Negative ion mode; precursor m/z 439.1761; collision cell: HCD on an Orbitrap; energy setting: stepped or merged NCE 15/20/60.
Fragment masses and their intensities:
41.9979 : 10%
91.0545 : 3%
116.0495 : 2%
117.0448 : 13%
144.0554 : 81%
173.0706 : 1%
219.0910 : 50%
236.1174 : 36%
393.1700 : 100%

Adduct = [M+HCOO]-
Neutral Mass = 394.1794
Precursor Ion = C26H23N4O3-
Fragments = 393.1700 C25H21N4O-; 219.0910 C15H11N2-; 144.0554 C8H6N3-
Neutral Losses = CH2O2 (formic acid from the adduct) to 393.1700
Diagnostic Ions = 41.9979 = cyanate
Formula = C25H22N4O
Rdbe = 17
Groups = amide, benzene ring, indole, imidazole
Smiles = O=C(Cn1ccc2ccccc21)NC(Cc1ccccc1)c1nc2ccccc2[nH]1
